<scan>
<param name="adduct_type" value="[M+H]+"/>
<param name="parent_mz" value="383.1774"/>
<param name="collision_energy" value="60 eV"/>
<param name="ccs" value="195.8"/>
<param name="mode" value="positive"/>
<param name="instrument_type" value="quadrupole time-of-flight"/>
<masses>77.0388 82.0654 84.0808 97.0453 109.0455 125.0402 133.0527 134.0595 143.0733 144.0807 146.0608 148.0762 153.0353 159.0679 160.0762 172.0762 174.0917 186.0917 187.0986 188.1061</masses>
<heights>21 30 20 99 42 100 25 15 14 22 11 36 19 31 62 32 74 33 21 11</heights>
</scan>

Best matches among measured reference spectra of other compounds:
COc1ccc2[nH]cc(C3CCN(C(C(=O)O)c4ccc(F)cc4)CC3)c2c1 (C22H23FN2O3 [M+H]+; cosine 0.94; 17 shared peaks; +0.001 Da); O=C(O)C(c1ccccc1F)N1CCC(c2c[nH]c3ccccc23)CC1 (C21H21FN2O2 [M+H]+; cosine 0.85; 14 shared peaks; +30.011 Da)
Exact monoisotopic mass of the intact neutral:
382.1693
Anyone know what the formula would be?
C22H23FN2O3
Write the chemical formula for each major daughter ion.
174.0917 C11H12NO+, 160.0762 C10H10NO+, 125.0402 C7H6FO+, 109.0455 C7H6F+, 97.0453 C6H6F+
Diagnostic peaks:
109.0455 = fluorobenzyl
Which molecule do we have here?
2-(2-fluorophenyl)-2-[4-(5-methoxy-1H-indol-3-yl)piperidin-1-yl]acetic acid
Proposed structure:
COc1ccc2[nH]cc(C3CCN(C(C(=O)O)c4ccccc4F)CC3)c2c1
